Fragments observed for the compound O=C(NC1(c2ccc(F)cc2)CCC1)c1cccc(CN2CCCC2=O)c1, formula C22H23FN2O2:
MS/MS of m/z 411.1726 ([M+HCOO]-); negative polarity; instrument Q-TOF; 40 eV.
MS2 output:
```text
133.065|3.3
162.038|3.1
216.104|40.2
337.137|100.0
```
